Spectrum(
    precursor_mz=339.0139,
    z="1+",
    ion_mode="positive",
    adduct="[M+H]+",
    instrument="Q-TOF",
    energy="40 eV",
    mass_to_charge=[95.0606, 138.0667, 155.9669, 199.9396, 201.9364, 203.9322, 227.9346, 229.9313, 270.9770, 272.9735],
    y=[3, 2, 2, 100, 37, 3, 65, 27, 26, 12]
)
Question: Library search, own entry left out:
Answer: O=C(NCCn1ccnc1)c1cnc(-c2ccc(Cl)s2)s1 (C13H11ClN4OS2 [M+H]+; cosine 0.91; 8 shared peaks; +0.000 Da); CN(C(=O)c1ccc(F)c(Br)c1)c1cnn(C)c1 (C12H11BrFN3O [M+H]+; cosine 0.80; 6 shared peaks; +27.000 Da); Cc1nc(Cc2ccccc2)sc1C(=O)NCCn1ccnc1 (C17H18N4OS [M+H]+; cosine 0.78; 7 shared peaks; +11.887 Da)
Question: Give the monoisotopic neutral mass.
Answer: 338.0063
Question: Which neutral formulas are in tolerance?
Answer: C20H9Cl2F (+0.3 ppm), C13H11ClN4OS2 (+1.0 ppm), C11H4F6N4S (+1.6 ppm), C8H12ClFO11 (+4.2 ppm), C17H13Cl2FS (-9.7 ppm); 124 CHNOPSFCl formulas within 10 ppm
Question: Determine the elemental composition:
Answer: C13H11ClN4OS2
Question: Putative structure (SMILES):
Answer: O=C(NCCn1cccn1)c1cnc(-c2ccc(Cl)s2)s1
